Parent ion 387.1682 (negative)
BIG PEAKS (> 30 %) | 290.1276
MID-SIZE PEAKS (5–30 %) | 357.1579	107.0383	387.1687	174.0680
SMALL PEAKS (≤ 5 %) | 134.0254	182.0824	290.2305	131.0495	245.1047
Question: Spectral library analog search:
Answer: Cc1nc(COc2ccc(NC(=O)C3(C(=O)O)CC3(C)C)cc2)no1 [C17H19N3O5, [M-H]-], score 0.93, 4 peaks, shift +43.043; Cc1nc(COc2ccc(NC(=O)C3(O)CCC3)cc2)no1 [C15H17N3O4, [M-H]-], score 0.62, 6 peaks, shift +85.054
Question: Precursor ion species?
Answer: [M-H]-
Question: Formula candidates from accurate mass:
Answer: C14H27F3N4O3S (-0.3 ppm), C20H20N8O (-1.4 ppm), C19H24N4O5 (+2.1 ppm); 99 CHNOPSFCl formulas within 10 ppm
Question: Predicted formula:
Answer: C19H24N4O5
Question: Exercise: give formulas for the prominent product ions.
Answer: 357.1579 C18H21N4O4-; 174.0680 C9H8N3O-
Question: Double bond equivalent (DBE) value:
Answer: 10
Question: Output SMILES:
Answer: Cc1nc(COc2ccc(NC(=O)C(C)NC(=O)C3CCOCC3)cc2)no1
Question: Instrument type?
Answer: Bruker timsTOF Pro 2
Question: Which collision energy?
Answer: 20 eV
Question: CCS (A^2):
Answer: 209.1
